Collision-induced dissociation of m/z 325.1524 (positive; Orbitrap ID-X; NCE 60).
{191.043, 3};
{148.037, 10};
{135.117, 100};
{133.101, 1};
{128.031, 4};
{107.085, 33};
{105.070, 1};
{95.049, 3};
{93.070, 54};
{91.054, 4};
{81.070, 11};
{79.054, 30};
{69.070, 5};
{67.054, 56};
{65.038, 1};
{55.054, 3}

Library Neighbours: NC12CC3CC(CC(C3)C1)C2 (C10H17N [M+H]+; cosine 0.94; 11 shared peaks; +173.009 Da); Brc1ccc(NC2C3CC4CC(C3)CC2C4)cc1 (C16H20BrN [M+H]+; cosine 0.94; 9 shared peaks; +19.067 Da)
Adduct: [M+H]+
Formula: C17H19F3N2O
Precursor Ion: C17H20F3N2O+
Fragments: 135.117 C10H15+; 107.085 C8H11+; 93.070 C7H9+; 81.070 C6H9+; 79.054 C6H7+
Rdbe: 8
Groups: urea, benzene ring, aryl fluoride
Smiles: O=C(Nc1ccc(F)c(F)c1F)NC12CC3CC(CC(C3)C1)C2
